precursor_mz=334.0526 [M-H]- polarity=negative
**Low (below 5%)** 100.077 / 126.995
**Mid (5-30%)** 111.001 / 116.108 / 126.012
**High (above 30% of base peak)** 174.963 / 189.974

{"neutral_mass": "335.0594", "candidate_formulas": "C8H15F2N3O7S (0.0 ppm), C13H18ClNO5S (+1.4 ppm), C12H15F2N3O2S2 (+7.5 ppm), C17H9F4NO2 (+8.8 ppm); 91 CHNOPSFCl formulas within 10 ppm", "formula": "C13H18ClNO5S", "fragments": "189.974 C6H5ClNO2S-; 174.963 C6H4ClO2S-; 126.995 C6H4ClO-; 116.108 C6H14NO-; 111.001 C6H4Cl-", "groups": "carboxylic acid; alcohol; sulfonamide; benzene ring; aryl chloride", "smiles": "c1c(Cl)cc(S(=O)(=O)NCC(C)(O)C(C)C)cc1C(=O)O", "instrument": "Bruker timsTOF Pro 2", "collision_energy": "40 eV", "ccs": "170.0"}
